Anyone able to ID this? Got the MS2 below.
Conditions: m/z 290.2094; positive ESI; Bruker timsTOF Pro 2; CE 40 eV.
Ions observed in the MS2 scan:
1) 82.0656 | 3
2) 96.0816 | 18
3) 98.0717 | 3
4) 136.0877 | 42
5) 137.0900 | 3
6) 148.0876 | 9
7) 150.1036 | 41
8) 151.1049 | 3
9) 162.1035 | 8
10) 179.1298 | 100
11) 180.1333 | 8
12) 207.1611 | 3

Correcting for [M+H]+, the parent compound comes out at 290.2094 - 1.0073 = 289.2021 Da.
Considering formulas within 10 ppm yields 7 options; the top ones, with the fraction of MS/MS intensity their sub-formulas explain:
C14H23N7 +2.2 ppm, 94%
C13H28ClN5 -4.1 ppm, 10%
C13H27N3O4 +6.8 ppm, 11%
C11H27N7S -9.5 ppm, 10%
best_formula=C14H23N7 ppm_error=+2.2 rdbe=7
Taking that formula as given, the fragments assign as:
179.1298 C9H15N4+, loss of C5H9N3
150.1036 C8H12N3+, loss of C6H12N4
148.0876 C8H10N3+, loss of C6H14N4
136.0877 C7H10N3+, loss of C7H14N4
96.0816 C6H10N+, loss of C8H14N6
What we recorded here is 2-(5-methyl-1H-1,2,4-triazol-3-yl)-1-[(1-propyl-1H-1,2,4-triazol-5-yl)methyl]piperidine, with formula C14H23N7 and SMILES CCCn1ncnc1CN1CCCCC1c1n[nH]c(C)n1.
